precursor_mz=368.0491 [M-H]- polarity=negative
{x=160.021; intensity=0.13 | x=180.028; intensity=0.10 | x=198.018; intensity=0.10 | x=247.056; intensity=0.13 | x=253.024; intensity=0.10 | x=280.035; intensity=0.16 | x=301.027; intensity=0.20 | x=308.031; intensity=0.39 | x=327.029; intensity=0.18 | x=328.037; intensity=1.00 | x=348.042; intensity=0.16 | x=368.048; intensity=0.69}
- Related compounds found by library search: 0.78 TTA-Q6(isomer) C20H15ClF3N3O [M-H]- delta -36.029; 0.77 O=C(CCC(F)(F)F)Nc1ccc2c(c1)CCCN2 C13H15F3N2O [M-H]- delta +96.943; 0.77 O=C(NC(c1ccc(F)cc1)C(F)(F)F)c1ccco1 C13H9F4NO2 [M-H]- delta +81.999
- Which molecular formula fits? C16H11F4N3OS
- Parent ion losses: FH (hydrogen fluoride) to 348.042
- What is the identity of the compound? 3-methyl-N-[2,2,2-trifluoro-1-(4-fluorophenyl)ethyl]-[1,2]thiazolo[5,4-b]pyridine-5-carboxamide
- Canonical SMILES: Cc1nsc2ncc(C(=O)NC(c3ccc(F)cc3)C(F)(F)F)cc12
- Instrument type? Bruker timsTOF Pro 2
- Collision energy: 20/40/60 eV combined
- CCS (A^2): 179.9
